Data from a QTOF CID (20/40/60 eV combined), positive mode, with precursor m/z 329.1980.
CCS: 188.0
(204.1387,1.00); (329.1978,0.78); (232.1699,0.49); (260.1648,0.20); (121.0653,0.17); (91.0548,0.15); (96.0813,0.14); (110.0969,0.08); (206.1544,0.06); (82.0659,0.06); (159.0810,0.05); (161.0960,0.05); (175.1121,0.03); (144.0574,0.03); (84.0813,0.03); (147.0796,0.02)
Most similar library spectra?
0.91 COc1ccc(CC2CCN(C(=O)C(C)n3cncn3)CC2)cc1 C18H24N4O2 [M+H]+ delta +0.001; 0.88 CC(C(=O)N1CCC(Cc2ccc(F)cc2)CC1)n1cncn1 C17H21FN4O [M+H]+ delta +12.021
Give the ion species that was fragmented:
[M+H]+
What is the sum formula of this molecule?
C18H24N4O2
Report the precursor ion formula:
C18H25N4O2+
Is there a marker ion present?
91.0548 = benzyl/tropylium
Best-matching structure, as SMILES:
COc1ccccc1CC1CCN(C(=O)C(C)n2cncn2)CC1
Can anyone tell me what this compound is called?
1-{4-[(2-methoxyphenyl)methyl]piperidin-1-yl}-2-(1H-1,2,4-triazol-1-yl)propan-1-one
